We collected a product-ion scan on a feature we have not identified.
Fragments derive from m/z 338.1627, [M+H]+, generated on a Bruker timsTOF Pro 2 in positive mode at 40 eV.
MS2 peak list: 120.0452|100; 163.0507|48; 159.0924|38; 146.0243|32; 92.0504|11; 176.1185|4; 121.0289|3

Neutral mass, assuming [M+H]+: 338.1627 - 1.0073 = 337.1554 Da.
Taking C18H19N5O2 from the 35 candidates at 10 ppm (+4.6 ppm error, RDBE 12).
Which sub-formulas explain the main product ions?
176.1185 C10H14N3+, loss of C8H6N2O2
163.0507 C8H7N2O2+, loss of C10H13N3
159.0924 C10H11N2+, loss of C8H9N3O2
146.0243 C8H4NO2+, loss of C10H16N4
120.0452 C7H6NO+, loss of C11H14N4O
92.0504 C6H6N+, loss of C12H14N4O2
Match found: C18H19N5O2 / NC(=O)Nc1ccc(C(=O)NCCCc2nc3ccccc3[nH]2)cc1
